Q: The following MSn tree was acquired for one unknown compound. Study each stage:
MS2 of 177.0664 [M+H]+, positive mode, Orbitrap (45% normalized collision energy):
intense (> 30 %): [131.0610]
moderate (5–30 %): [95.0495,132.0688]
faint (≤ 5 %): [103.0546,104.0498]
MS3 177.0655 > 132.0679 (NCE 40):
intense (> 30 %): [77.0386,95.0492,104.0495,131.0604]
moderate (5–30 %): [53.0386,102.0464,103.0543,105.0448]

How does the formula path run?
C9H9N2O2+ -(CHO2)-> C8H8N2+
formula: C9H8N2O2
smiles: O=C(O)Cc1ccc2cn[nH]c2c1
name: 2-(1H-indazol-6-yl)acetic acid
